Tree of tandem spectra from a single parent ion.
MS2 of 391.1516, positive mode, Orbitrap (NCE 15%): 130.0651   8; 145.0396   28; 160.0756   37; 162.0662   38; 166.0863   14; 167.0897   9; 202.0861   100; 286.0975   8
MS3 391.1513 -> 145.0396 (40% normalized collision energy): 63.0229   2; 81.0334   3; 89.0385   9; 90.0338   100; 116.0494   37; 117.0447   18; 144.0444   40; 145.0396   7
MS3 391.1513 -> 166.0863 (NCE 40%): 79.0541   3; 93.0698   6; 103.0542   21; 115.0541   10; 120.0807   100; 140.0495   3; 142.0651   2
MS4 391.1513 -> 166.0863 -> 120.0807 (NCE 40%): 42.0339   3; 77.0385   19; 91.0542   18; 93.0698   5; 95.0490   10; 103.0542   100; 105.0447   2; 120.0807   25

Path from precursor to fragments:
C20H19N6O3+ -(C11H7N5O)-> C9H12NO2+ -(CH2O2)-> C8H10N+
1. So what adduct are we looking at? [M+H]+
2. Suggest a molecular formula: C20H18N6O3
3. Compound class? Benzenoids > Benzene and substituted derivatives
4. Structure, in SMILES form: COC(=O)C(Cc1c[nH]c2ccccc12)NC(=O)c1ccccc1-n1cnnn1
